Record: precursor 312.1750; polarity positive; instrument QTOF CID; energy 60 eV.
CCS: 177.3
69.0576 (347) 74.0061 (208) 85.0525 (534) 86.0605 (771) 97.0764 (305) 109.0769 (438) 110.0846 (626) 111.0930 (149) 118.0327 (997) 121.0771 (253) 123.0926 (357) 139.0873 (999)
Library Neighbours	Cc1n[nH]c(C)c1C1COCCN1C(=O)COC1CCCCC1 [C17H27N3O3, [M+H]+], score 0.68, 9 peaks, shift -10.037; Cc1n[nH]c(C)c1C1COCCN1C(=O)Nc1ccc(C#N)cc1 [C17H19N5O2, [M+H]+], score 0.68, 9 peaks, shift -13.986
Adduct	[M+H]+
Formula	C15H25N3O2S
Precursor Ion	C15H26N3O2S+
Fragments	139.0873 C7H11N2O+, 118.0327 C4H8NOS+, 86.0605 C4H8NO+
Groups	amide, thioether, morpholine, pyrazole
Smiles	[nH]1nc(C)c(C2COCCN2C(=O)CSC(C)(C)C)c1C
